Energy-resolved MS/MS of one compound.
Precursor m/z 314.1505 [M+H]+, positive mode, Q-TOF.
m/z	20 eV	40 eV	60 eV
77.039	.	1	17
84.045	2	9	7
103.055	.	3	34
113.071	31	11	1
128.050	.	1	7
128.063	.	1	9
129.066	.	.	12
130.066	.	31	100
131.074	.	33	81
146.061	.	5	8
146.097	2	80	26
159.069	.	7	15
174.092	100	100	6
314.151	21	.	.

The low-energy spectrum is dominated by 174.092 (C11H12NO+), the high-energy spectrum by 130.066 (C9H8N+).
Annotate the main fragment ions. 174.092 C11H12NO+, 159.069 C10H9NO+, 146.097 C10H12N+, 131.074 C9H9N+, 130.066 C9H8N+, 113.071 C5H9N2O+, 77.039 C6H5+. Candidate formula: C17H19N3O3. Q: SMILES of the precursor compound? CCOc1cccc2[nH]cc(CC(=O)NCCc3ccon3)c12. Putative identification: 2-(4-ethoxy-1H-indol-3-yl)-N-[2-(1,2-oxazol-3-yl)ethyl]acetamide.
